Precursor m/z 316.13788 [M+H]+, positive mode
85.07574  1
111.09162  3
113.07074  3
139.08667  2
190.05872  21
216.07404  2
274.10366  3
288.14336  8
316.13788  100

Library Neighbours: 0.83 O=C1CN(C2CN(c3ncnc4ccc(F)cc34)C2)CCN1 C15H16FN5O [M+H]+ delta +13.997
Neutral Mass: 315.1307
Candidate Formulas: C13H16F3N5O (-0.3 ppm), C9H22ClN5O5 (-1.1 ppm), C12H23F2NO4S (-3.1 ppm), C9H23FN5O2PS (+3.8 ppm); 19 CHNOPSFCl formulas within 5 ppm
Formula: C13H16F3N5O
Fragments: 288.14336 C12H17F3N5+, 190.05872 C7H7F3N3+, 111.09162 C6H11N2+
Groups: lactam; tertiary amine; piperazine; pyrimidine; trifluoromethyl
Smiles: FC(F)(F)c1cc(N2CC(N3CCNC(=O)C3)C2)nc(C)n1
Instrument: Orbitrap ID-X
Collision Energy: NCE 20%
